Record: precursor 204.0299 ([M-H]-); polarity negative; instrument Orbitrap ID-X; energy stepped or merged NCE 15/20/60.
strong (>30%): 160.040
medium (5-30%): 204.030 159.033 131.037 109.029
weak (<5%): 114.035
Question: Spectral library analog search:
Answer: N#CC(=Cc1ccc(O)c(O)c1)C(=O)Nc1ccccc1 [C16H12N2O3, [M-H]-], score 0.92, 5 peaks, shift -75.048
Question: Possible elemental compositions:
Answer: C8H9F2NOS (-0.6 ppm), C10H7NO4 (-1.6 ppm), C5H7F4NO3 (+4.7 ppm); 4 CHNOPSFCl formulas within 5 ppm
Question: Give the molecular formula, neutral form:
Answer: C10H7NO4
Question: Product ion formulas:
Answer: 160.040 C9H6NO2-, 159.033 C9H5NO2-, 131.037 C8H5NO-, 114.035 C8H4N-, 109.029 C6H5O2-
Question: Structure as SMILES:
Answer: N#CC(=Cc1ccc(O)c(O)c1)C(=O)O
Question: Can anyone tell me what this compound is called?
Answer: AG 30
